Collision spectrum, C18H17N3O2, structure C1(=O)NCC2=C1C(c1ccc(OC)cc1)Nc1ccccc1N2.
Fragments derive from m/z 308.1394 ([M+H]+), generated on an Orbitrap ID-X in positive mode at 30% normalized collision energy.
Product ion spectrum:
5-30%	131.0599 148.0864 161.0593 232.0994
above 30% of base peak	107.0599 200.0814 263.1177 291.1130
